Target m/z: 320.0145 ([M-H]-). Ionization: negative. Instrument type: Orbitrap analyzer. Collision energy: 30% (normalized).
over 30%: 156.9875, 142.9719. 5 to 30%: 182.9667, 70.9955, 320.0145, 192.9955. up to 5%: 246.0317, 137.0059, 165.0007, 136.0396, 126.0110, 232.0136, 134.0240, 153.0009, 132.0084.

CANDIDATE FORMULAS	C16H4F5NO (+1.5 ppm), C15H12ClNO3S (-2.7 ppm), C7H11Cl2F2N5O3 (+3.3 ppm); 41 CHNOPSFCl formulas within 5 ppm
FORMULA	C15H12ClNO3S
GROUPS	amide, thioether, benzene ring, aryl chloride
SMILES	O=C(CSc1ccc(Cl)cc1)Nc1ccc2c(c1)OCO2
